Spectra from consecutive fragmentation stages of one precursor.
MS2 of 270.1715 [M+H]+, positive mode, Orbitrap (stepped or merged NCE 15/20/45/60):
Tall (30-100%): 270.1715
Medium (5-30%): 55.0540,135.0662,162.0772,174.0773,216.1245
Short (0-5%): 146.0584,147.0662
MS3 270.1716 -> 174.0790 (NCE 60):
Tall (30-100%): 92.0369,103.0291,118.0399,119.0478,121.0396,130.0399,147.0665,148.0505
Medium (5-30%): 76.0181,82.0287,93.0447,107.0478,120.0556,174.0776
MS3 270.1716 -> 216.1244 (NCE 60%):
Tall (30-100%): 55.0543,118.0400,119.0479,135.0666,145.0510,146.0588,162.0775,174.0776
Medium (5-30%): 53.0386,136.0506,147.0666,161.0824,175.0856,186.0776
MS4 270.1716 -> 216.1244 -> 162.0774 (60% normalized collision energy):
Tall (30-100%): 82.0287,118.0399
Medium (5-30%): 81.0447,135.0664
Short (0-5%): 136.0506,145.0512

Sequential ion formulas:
C15H20N5+ -(C4H6)-> C11H14N5+ -(C4H6)-> C7H8N5+
Formula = C15H19N5
Smiles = Nc1ccc2c(N(CC3CC3)CC3CC3)ncnc2n1
